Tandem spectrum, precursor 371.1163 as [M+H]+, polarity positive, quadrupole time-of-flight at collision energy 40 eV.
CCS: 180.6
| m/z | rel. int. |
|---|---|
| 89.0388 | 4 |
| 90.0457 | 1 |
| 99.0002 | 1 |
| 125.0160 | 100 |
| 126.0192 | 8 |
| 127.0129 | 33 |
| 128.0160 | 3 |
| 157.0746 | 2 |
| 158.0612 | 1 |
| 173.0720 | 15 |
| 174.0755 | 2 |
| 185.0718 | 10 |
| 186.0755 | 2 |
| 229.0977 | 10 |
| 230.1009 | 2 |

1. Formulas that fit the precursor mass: C13H25Cl2N4O2P (-0.5 ppm), C20H19ClN2O3 (+1.6 ppm), C11H12F2N10O3 (+7.7 ppm); 126 CHNOPSFCl formulas within 10 ppm
2. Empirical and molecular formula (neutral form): C20H19ClN2O3
3. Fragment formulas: 185.0718 C11H9N2O+; 173.0720 C9H14ClO+; 125.0160 C7H6Cl+
4. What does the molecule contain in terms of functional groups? alcohol, benzene ring, aryl chloride
5. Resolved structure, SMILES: O=c1ccc(-c2ccccc2)nn1CC(O)COCc1ccccc1Cl
